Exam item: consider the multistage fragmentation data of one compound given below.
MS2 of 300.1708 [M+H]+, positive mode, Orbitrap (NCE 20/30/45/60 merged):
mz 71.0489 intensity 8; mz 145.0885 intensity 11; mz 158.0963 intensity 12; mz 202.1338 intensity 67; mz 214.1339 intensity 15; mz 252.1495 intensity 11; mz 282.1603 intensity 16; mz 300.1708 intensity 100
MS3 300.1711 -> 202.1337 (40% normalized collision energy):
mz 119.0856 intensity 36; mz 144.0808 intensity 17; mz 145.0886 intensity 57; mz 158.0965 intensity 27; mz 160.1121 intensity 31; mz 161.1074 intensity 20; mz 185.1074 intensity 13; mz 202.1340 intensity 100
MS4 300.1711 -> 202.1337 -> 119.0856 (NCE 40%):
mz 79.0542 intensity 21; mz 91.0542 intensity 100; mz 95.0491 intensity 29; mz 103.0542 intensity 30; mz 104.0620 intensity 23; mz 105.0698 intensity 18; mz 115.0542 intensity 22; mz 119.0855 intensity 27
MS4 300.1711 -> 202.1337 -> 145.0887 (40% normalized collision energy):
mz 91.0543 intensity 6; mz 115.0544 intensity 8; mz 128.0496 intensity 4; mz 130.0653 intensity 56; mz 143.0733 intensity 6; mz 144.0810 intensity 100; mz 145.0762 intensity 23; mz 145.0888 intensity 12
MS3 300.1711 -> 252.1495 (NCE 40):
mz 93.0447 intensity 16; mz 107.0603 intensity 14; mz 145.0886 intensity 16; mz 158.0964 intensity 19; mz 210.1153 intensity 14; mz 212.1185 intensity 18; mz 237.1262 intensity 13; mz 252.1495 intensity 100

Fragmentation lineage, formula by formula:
C17H22N3O2+ -(C5H6O2)-> C12H16N3+ -(C3H5N3)-> C9H11+
C17H22N3O2+ -(CH4O2)-> C16H18N3+
1. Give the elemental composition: C17H21N3O2
2. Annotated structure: Cc1cc(C)c(-c2cc(NC(=O)C3CCOC3)n[nH]2)cc1C
